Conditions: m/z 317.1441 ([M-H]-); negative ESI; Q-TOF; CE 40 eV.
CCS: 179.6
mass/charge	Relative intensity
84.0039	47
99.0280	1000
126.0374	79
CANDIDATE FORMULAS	C16H22N4OS (-0.2 ppm), C14H27N2O2PS (-5.4 ppm), C16H19FN4O2 (+6.8 ppm), C8H18F4N8O (-8.2 ppm), C13H23ClF4N2 (+8.8 ppm); 33 CHNOPSFCl formulas within 10 ppm
FORMULA	C16H22N4OS
PRECURSOR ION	C16H21N4OS-
FRAGMENTS	126.0374 C6H8NS-
SMILES	CC(C)c1ncsc1C(=O)N1CCC(Cc2ncc[nH]2)CC1
